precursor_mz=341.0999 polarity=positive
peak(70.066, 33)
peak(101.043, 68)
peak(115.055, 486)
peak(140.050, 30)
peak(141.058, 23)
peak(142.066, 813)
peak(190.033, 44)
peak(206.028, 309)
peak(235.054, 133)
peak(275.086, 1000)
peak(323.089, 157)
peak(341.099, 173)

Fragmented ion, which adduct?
[M+H]+
Candidate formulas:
C15H20N2O3S2 (+3.2 ppm), C16H13FN6S (+5.8 ppm), C19H16O6 (-6.1 ppm); 92 CHNOPSFCl formulas within 10 ppm
Formula:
C15H20N2O3S2
Write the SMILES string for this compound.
OC(C)(CNS(=O)(=O)c1cccc2cc(C)cnc12)CSC
What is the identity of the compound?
N-[2-hydroxy-2-methyl-3-(methylsulfanyl)propyl]-3-methylquinoline-8-sulfonamide
Instrument:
Bruker timsTOF Pro 2
CE:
stepped 20/40/60 eV
CCS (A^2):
174.1
